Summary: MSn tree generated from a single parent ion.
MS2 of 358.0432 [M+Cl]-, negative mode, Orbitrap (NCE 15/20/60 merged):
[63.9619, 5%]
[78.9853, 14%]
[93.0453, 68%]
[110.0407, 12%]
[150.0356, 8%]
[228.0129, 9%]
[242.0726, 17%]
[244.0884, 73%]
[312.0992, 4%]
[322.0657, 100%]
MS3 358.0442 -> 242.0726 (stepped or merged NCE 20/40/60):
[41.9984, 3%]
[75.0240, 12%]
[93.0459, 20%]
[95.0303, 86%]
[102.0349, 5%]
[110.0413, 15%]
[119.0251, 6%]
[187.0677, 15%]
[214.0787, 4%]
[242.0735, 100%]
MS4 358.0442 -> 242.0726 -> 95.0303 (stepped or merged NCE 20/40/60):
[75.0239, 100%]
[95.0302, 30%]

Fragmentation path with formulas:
C14H14ClFN3O3S- -(CH5ClO2S)-> C13H9FN3O- -(C7H5N3O)-> C6H4F-
formula	C14H14FN3O3S
smiles	CS(=O)(=O)N(CC(=O)Nc1cccnc1)c1cccc(F)c1
